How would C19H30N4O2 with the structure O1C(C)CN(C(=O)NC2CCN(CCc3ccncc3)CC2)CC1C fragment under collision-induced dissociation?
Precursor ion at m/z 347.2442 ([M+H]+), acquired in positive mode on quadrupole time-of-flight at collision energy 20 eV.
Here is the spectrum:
139.087 [21] "C7H11N2O+"
142.087 [24] "C7H12NO2+"
211.145 [190] "C11H19N2O2+"
232.145 [348] "C13H18N3O+"
254.187 [1000] "C13H24N3O2+"
347.244 [438] "C19H31N4O2+"
Ion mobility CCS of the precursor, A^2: 184.3
